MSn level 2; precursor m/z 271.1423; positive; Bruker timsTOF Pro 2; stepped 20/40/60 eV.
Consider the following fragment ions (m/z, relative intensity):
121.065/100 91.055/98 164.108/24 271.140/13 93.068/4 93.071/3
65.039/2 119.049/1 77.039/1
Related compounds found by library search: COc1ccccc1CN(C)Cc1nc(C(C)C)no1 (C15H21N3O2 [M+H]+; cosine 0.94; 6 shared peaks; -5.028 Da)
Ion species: [M+Na]+
So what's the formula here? C14H20N2O2
What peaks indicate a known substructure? 91.055 = benzyl/tropylium
Write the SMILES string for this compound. CC(Cc1ccc(O)cc1)NC(=O)N1CCCC1
Which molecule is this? N-[1-(4-hydroxyphenyl)propan-2-yl]pyrrolidine-1-carboxamide
